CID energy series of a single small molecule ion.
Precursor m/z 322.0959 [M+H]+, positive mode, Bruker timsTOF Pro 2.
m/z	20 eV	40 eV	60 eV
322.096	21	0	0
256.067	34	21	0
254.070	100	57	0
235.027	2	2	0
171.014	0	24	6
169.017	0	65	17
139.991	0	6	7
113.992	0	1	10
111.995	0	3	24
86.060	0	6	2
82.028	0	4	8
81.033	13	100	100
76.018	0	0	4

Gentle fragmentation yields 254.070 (C11H13ClN3O2+) as the main ion, while stronger fragmentation makes 81.033 (C5H5O+) the main ion.
{"fragments": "254.070 C11H13ClN3O2+; 169.017 C7H6ClN2O+; 111.995 C5H3ClN+; 81.033 C5H5O+", "formula": "C15H16ClN3O3", "smiles": "O=C(c1cnc(NCc2ccco2)c(Cl)c1)N1CCOCC1"}
